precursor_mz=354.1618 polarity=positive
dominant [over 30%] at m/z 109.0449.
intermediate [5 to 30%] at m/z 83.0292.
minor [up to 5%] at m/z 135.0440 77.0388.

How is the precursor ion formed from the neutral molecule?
[M+H]+
Mass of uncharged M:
353.1540
Q: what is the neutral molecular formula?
C20H20FN3O2
Q: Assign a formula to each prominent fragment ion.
109.0449 C7H6F+
Any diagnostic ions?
109.0449 = fluorobenzyl
Proposed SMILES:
c1cc(OC)ccc1-c1nc(CN(Cc2ccccc2F)C2CC2)no1
Which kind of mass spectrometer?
Bruker timsTOF Pro 2
CE:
60 eV
CCS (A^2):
182.8
